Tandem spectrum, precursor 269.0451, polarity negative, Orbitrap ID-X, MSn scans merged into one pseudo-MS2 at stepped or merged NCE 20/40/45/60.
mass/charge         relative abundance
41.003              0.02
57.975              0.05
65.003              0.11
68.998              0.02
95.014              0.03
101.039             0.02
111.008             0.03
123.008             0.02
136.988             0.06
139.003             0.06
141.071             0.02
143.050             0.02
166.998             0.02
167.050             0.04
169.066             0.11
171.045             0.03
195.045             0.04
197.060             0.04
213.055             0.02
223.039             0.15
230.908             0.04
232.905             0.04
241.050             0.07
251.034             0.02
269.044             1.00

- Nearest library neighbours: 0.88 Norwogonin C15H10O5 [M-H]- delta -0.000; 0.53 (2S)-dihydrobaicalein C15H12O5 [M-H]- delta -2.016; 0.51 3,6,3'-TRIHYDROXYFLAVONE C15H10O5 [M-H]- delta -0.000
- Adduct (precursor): [M-H]-
- Neutral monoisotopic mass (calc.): 270.0528
- Formula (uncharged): C15H10O5
- Formula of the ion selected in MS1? C15H9O5-
- Label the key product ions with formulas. 241.050 C14H9O4-, 223.039 C14H7O3-
- What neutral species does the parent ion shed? CO (carbon monoxide) to 241.050
- What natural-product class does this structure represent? Shikimates and Phenylpropanoids / Flavonoids / Flavones
- Candidate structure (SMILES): c1ccccc1-c1cc(=O)c2c(O)c(O)c(O)cc2o1
- Name: baicalein
- Commonly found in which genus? Scutellaria
